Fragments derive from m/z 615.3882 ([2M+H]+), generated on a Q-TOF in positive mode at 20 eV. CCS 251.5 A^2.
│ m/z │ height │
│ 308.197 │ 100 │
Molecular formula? C16H25N3O3
Fragment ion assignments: 308.197 C16H26N3O3+
